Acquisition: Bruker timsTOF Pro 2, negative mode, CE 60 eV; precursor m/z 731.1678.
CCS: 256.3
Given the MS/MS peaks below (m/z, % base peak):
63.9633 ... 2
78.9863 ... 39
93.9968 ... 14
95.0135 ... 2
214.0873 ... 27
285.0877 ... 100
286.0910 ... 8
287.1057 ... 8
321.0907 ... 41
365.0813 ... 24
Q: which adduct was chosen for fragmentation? [2M-H]-
Give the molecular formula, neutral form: C16H18N2O6S
Give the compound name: 4-({1-[5-(methanesulfonamidomethyl)furan-2-yl]-N-methylformamido}methyl)benzoic acid
Structural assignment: CN(Cc1ccc(C(=O)O)cc1)C(=O)c1ccc(CNS(C)(=O)=O)o1
